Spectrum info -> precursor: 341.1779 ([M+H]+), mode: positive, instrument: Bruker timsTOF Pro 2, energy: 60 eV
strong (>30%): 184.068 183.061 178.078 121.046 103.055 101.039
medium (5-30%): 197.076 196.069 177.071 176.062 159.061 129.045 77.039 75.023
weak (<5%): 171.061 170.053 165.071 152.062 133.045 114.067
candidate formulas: C16H30F2OS2 (0.0 ppm), C19H21FN4O (+2.0 ppm), C14H21F5N4 (+5.8 ppm), C16H31ClFO2P (-8.2 ppm), C19H26F2OS (+9.9 ppm); 44 CHNOPSFCl formulas within 10 ppm
formula: C19H21FN4O
groups: secondary amine; benzene ring; aryl fluoride
smiles: CN(C)c1noc(CNC(Cc2ccccc2)c2ccccc2F)n1
